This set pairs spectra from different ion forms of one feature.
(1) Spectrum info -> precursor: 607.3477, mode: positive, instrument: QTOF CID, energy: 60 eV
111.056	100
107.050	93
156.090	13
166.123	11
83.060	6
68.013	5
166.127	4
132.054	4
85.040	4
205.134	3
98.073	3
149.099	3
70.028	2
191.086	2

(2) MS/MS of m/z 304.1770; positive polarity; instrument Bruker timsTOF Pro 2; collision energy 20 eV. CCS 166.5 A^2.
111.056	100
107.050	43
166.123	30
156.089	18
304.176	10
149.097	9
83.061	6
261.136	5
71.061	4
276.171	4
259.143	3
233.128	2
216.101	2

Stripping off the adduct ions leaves 303.1702 from 607.3477 as [2M+H]+, 303.1697 from 304.1770 as [M+H]+.
State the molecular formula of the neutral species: C15H21N5O2. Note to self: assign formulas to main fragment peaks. from the [M+H]+ precursor, 261.136 C13H17N4O2+, 166.123 C10H16NO+, 156.089 C5H10N5O+, 149.097 C10H13O+, 107.050 C7H7O+. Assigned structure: CC(CCc1ccc(O)cc1)NC(=O)c1cn(CCN)nn1.
